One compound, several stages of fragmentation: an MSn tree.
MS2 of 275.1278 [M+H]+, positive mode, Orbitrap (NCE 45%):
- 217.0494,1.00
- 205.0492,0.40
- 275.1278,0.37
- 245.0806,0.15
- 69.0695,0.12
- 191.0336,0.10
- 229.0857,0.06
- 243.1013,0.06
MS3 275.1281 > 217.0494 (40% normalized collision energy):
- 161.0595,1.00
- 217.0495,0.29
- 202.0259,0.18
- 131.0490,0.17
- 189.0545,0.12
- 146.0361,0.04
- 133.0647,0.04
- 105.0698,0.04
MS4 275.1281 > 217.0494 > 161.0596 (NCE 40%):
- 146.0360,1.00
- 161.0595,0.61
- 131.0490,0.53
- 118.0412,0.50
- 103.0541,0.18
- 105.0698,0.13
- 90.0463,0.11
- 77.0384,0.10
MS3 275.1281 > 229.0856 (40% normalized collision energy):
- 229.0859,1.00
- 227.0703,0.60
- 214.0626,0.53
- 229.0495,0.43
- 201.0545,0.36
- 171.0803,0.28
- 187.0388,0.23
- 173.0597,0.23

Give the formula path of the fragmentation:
C16H19O4+ -(C4H10)-> C12H9O4+ -(C2O2)-> C10H9O2+
C16H19O4+ -(C2H6O)-> C14H13O3+
{"formula": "C16H18O4", "smiles": "COc1cc2oc(=O)ccc2c(OC)c1CC=C(C)C", "name": "Toddaculin"}
